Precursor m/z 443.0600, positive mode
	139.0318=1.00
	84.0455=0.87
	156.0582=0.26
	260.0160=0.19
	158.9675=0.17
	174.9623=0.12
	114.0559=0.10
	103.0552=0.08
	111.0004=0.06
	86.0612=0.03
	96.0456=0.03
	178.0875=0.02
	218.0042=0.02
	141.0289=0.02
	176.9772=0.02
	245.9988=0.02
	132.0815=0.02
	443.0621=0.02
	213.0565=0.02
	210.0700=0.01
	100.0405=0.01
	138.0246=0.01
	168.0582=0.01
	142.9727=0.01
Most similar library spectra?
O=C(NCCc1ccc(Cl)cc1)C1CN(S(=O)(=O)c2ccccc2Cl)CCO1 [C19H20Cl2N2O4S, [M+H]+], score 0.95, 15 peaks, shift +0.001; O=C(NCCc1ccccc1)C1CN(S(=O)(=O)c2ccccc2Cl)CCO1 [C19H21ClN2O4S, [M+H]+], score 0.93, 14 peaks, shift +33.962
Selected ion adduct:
[M+H]+
Best-fit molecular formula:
C19H20Cl2N2O4S
Assign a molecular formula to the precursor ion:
C19H21Cl2N2O4S+
Assign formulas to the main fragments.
174.9623 C6H4ClO2S+, 158.9675 C6H4ClOS+, 156.0582 C8H11ClN+, 114.0559 C5H8NO2+, 84.0455 C4H6NO+
What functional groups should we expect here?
amide, sulfonamide, benzene ring, morpholine, aryl chloride
What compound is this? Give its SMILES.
O=C(NCCc1ccccc1Cl)C1CN(S(=O)(=O)c2ccccc2Cl)CCO1
Instrument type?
Bruker timsTOF Pro 2
Collision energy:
40 eV
Collision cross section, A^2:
192.8
